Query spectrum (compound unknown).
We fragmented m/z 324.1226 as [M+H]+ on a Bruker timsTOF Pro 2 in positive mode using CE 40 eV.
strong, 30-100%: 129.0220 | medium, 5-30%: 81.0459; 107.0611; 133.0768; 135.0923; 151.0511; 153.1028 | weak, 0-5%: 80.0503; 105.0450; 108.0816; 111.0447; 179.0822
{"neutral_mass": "323.1149", "fragments": "153.1028 C8H13N2O+, 135.0923 C8H11N2+, 129.0220 C5H6ClN2+, 107.0611 C6H7N2+, 81.0459 C4H5N2+", "formula": "C14H18ClN5O2", "groups": "amide, pyrazole, aryl chloride", "smiles": "Cn1cc(Cl)c(CNC(=O)C2CCCOC2c2cn[nH]c2)n1"}
